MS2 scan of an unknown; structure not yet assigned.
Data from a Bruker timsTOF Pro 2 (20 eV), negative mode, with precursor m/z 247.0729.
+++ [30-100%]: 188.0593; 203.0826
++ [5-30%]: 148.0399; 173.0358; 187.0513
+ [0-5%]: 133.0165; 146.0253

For [M-H]- the neutral molecule weighs 247.0729 + 1.0073 = 248.0802.
20 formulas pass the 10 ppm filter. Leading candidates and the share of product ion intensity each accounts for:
C7H15F3N2O2S -1.8 ppm, 1%
C12H12N2O4 +1.9 ppm, 99%
C9H16ClF3O2 +4.4 ppm, 50%
C7H13ClN6O2 +5.3 ppm, 51%
Scoring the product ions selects C12H12N2O4 (mass error +1.9 ppm, RDBE 8).
Given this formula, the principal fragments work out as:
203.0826 C11H11N2O2-, loss of carbon dioxide (CO2)
188.0593 C10H8N2O2-, loss of C2H3O2
187.0513 C10H7N2O2-, loss of C2H4O2
173.0358 C9H5N2O2-, loss of C3H6O2 (methyl acetate or propionic acid)
Which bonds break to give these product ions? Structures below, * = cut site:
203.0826 *c1cc(-c2ccc(OC)c(OC)c2)n[nH]1
Our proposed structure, COc1ccc(-c2cc(C(=O)O)[nH]n2)cc1OC, matches the formula C12H12N2O4.
